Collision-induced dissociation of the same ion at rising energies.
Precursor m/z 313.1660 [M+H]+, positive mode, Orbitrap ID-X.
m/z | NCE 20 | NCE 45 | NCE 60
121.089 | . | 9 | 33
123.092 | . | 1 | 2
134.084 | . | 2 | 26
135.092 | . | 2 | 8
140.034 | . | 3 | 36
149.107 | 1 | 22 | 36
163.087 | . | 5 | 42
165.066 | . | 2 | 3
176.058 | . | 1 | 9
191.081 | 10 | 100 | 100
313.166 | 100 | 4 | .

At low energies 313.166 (C17H21N4O2+) dominates the spectrum; 191.081 (C10H11N2O2+) does so at high energies.
fragments: 191.081 C10H11N2O2+; 163.087 C9H11N2O+; 149.107 C9H13N2+; 134.084 C8H10N2+
formula: C17H20N4O2
smiles: CCc1cc(N2CCN(c3ccc(C(=O)O)cn3)CC2)ccn1
